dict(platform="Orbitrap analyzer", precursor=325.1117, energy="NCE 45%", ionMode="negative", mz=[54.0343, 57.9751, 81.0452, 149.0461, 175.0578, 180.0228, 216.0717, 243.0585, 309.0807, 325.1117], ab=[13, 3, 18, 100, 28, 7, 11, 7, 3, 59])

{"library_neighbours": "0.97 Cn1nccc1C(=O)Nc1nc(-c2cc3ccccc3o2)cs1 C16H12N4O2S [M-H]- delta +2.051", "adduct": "[M-H]-", "formula": "C17H18N4OS", "fragments": "243.0585 C13H11N2OS-, 216.0717 C12H12N2S-, 81.0452 C4H5N2-", "groups": "amide, benzene ring, pyrazole, thiazole", "smiles": "CC(C)c1ccc(-c2csc(NC(=O)c3ccnn3C)n2)cc1"}
